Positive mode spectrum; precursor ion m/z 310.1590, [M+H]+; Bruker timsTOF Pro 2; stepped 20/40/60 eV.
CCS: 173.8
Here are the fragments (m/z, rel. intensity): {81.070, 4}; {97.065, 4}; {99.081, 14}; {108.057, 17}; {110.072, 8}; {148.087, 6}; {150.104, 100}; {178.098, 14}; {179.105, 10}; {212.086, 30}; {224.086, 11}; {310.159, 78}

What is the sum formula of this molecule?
C15H23N3O2S
Predicted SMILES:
Cn1cc(N2CCCC(SCC3CCOCC3)C2=O)cn1
Best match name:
1-(1-methyl-1H-pyrazol-4-yl)-3-{[(oxan-4-yl)methyl]sulfanyl}piperidin-2-one
